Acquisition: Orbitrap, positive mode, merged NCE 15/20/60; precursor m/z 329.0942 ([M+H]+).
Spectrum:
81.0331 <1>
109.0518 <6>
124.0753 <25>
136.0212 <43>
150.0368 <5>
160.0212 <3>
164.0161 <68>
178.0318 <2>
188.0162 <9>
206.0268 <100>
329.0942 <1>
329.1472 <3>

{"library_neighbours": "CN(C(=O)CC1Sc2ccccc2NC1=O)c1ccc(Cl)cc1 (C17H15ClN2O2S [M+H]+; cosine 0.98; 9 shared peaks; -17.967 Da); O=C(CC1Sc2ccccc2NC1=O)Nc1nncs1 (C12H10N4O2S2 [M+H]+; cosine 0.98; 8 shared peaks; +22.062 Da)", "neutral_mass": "328.0882", "candidate_formulas": "C15H18F2N2S2 (-3.1 ppm), C17H16N2O3S (-3.8 ppm), C9H18ClFN6O2S (-4.7 ppm), C9H17FN4O6S (+5.0 ppm); 42 CHNOPSFCl formulas within 5 ppm", "formula": "C17H16N2O3S", "smiles": "COc1ccccc1NC(=O)CC1Sc2ccccc2NC1=O"}
